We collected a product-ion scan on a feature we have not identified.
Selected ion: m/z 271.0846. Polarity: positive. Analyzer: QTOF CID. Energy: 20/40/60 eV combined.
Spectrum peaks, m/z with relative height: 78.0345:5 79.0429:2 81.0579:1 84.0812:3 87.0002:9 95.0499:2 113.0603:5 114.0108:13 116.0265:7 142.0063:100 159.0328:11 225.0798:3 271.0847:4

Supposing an [M+H]+ ion, M works out to 271.0846 - 1.0073 = 270.0773 Da.
Accurate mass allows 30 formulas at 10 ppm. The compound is C12H15ClN2O3 (+0.8 ppm, 6 rings plus double bonds).
Fragments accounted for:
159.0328 C6H8ClN2O+, loss of C6H8O2
142.0063 C6H5ClNO+, loss of C6H11NO2
116.0265 C5H7ClN+, loss of C7H9NO3
114.0108 C5H5ClN+, loss of C7H11NO3
78.0345 C5H4N+, loss of C7H12ClNO3
Fragment-to-structure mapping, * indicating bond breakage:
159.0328 *NC(=O)c1cc(Cl)cn1C
142.0063 *C(=O)c1cc(Cl)cn1C
116.0265 *c1cc(Cl)cn1C
114.0108 *c1cc(Cl)cn1C
Conclusion: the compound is Cn1cc(Cl)cc1C(=O)NC(C)(C(=O)O)C1CC1, formula C12H15ClN2O3.
